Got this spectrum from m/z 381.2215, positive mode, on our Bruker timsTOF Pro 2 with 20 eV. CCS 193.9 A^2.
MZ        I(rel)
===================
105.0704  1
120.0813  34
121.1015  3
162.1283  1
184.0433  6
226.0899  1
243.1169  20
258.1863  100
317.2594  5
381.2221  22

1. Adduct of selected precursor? [M+H]+
2. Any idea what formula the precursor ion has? C20H33N2O3S+
3. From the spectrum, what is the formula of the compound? C20H32N2O3S
4. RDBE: 6
5. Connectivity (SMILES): CC(C)NS(=O)(=O)Cc1ccccc1CNC(=O)CCC1CCCCC1
6. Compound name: 3-cyclohexyl-N-[(2-{[(propan-2-yl)sulfamoyl]methyl}phenyl)methyl]propanamide
